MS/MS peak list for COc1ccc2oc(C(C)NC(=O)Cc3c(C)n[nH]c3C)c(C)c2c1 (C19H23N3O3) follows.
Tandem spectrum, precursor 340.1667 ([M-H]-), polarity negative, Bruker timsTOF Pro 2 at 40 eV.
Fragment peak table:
189.0798 999
107.0613 448
94.0530 288
146.0376 239
145.0284 150
198.0282 109
174.0563 100
198.0563 91
178.0974 88
133.0638 81
161.0607 69
340.1668 67
158.0501 63
183.0121 56
